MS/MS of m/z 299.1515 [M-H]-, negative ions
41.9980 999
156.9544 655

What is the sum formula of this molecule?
C16H20N4O2
Q: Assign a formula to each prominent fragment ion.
41.9980 CNO-
Give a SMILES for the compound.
Cn1cc(-c2cncc(C(=O)NC3CCC(O)CC3)c2)cn1
Instrument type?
Orbitrap ID-X
Which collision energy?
NCE 60
